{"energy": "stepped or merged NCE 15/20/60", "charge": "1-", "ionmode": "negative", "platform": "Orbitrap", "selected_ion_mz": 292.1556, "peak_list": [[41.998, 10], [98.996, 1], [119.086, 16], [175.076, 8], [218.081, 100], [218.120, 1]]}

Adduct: [M-H]-
Formula: C16H23NO4
Smiles: Cc1cccc(C)c1CC(NC(=O)OC(C)(C)C)C(=O)O
